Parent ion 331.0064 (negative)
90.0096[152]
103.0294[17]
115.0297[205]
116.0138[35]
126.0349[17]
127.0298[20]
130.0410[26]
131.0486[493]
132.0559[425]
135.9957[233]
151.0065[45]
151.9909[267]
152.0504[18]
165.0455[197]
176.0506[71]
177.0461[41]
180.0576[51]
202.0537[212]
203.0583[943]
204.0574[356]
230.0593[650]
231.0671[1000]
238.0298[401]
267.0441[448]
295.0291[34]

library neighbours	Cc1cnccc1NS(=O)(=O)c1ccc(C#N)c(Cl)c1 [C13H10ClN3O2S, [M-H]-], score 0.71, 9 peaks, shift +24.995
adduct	[M-H]-
neutral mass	332.0135
formula	C14H9ClN4O2S
fragments	295.0291 C14H7N4O2S-; 135.9957 C7H3ClN-; 132.0559 C7H6N3-; 115.0297 C7H3N2-
smiles	N#Cc1ccc(S(=O)(=O)Nc2cccc3[nH]ncc23)c(Cl)c1
instrument	Bruker timsTOF Pro 2
collision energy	40 eV
ccs	169.1
